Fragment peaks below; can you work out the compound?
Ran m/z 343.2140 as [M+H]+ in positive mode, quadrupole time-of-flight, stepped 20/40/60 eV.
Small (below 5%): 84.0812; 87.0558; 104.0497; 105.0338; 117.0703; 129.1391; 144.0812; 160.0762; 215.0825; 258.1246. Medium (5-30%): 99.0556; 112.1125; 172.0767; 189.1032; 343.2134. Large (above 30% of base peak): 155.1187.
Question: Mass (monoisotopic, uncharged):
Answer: 342.2056
Question: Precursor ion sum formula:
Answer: C19H27N4O2+
Question: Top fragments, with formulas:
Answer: 258.1246 C14H16N3O2+; 189.1032 C11H13N2O+; 172.0767 C11H10NO+; 160.0762 C10H10NO+; 155.1187 C8H15N2O+; 129.1391 C7H17N2+; 112.1125 C7H14N+; 99.0556 C4H7N2O+
Question: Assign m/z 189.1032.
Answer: C11H13N2O+
Question: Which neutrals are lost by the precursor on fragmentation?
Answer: C5H11N (piperidine) to 258.1246
Question: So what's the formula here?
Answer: C19H26N4O2
Question: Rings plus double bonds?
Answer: 9
Question: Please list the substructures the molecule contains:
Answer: tertiary amine, urea, benzene ring, piperidine
Question: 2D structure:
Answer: O=C(NCCc1coc(-c2ccccc2)n1)NCCN1CCCCC1
